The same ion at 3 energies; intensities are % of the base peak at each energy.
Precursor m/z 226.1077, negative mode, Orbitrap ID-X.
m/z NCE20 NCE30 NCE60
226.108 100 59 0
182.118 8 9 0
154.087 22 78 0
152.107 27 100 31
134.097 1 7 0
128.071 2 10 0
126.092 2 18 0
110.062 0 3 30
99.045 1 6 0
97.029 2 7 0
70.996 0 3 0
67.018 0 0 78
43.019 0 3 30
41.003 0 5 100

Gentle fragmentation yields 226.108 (C11H16NO4-) as the main ion, while stronger fragmentation makes 41.003 (C2HO-) the main ion.
Which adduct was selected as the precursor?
[M-H]-
Major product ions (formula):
154.087 C8H12NO2-; 152.107 C9H14NO-; 126.092 C7H12NO-; 110.062 C6H8NO-; 67.018 C4H3O-; 43.019 C2H3O-; 41.003 C2HO-
Based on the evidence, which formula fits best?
C11H17NO4
Connectivity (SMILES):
C1CCC(C(=O)O)N(C(=O)C2CCCO2)C1
